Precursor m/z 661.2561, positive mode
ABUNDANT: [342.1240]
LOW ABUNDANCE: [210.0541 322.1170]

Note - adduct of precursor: [2M+Na]+
Candidate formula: C16H18FN3O3
Anyone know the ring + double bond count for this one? 9
Groups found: amide, lactam, benzene ring, pyrrolidine
Identify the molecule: (2S,4R)-4-fluoro-1-[2-(1-oxo-1,2,3,4-tetrahydroisoquinolin-2-yl)acetyl]pyrrolidine-2-carboxamide
Give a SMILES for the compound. NC(=O)C1CC(F)CN1C(=O)CN1CCc2ccccc2C1=O
MS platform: Bruker timsTOF Pro 2
Energy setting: 60 eV
CCS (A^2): 233.8
